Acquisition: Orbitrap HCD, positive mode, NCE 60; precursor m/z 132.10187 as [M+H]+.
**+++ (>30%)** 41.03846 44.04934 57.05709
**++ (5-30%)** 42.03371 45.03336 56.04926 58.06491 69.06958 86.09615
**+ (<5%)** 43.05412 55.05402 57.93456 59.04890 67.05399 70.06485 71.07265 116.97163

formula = C6H13NO2
class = Amino acids, peptides, and analogues
smiles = CCC(C)C(N)C(=O)O
name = l-isoleucine
reported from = Caenorhabditis elegans, Homo sapiens, Escherichia coli and others
